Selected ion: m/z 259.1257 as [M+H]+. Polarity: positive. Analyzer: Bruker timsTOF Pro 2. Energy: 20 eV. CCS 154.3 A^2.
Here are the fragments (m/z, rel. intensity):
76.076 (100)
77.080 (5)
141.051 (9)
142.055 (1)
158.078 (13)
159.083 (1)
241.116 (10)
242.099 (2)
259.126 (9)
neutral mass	258.1180
neutral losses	H2O (water) to 241.116
formula	C12H16F2N2O2
groups	alcohol, urea, benzene ring, aryl fluoride
smiles	C(CCO)NC(=O)NCCc1cc(F)ccc1F
